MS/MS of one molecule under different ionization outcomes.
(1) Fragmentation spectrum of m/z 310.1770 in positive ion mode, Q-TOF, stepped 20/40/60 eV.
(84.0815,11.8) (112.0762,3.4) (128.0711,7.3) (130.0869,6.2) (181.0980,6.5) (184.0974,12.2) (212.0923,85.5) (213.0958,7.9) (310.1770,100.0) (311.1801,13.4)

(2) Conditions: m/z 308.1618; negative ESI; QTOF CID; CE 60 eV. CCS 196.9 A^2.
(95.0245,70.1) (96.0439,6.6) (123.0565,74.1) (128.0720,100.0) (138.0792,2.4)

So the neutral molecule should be 309.1697 from 310.1770 as [M+H]+, 309.1691 from 308.1618 as [M-H]-.
Question: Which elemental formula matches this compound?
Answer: C15H23N3O4
Question: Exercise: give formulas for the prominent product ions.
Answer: from the [M+H]+ precursor, 184.0974 C9H14NO3+, 181.0980 C9H13N2O2+, 130.0869 C6H12NO2+, 128.0711 C6H10NO2+, 84.0815 C5H10N+
Question: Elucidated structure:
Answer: CC1(C(=O)O)CCN(C(=O)CCc2nc(C(C)(C)C)no2)C1
Question: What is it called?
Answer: 1-[3-(3-tert-butyl-1,2,4-oxadiazol-5-yl)propanoyl]-3-methylpyrrolidine-3-carboxylic acid
